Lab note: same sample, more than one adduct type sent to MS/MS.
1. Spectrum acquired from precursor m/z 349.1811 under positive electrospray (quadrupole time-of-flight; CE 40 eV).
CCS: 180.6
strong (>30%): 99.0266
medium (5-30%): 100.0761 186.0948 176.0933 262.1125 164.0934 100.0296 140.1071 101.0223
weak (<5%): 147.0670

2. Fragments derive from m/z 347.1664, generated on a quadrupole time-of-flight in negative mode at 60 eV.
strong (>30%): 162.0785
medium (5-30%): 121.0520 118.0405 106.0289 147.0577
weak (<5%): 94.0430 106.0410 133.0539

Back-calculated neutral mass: 348.1738 from 349.1811 as [M+H]+, 348.1737 from 347.1664 as [M-H]-.
Formula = C16H24N6OS
Fragments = from the [M-H]- precursor, 162.0785 C7H8N5-, 118.0405 C6H4N3-
Smiles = Cc1nc(NCC2(N3CCOCC3)CCSC2)c2cnn(C)c2n1
